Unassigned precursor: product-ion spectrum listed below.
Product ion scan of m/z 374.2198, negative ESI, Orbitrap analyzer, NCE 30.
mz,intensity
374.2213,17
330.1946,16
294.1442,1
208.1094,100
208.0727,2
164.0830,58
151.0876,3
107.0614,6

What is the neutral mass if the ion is [M-H]-? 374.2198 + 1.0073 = 375.2271 Da.
How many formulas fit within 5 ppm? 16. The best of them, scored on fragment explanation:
C19H29N5O3 +0.1 ppm, 99%
C14H30ClN9O +2.4 ppm, 99%
C13H30N9O2P +2.8 ppm, 99%
C16H30FN5O4 -2.9 ppm, 98%
Tied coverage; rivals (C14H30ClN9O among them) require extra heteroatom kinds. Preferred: C19H29N5O3, +0.1 ppm, RDBE 8.
Main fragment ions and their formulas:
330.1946 C17H24N5O2-, loss of C2H4O
208.1094 C10H14N3O2-, loss of C9H14N2O
164.0830 C8H10N3O-, loss of C11H18N2O2
107.0614 C6H7N2-, loss of C13H21N3O3
Structural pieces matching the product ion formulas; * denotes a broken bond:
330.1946 *Cn1nc(C)c(CN(C)C(=O)c2n[nH]c3c2CC(C)OC3C)c1C
208.1094 *N(C)C(=O)c1n[nH]c2c1CC(C)OC2C
164.0830 *C(=O)N(C)Cc1c(C)nn(*)c1C
Answer: C19H29N5O3, c12c(C(=O)N(C)Cc3c(C)nn(CCOC)c3C)n[nH]c1C(C)OC(C)C2
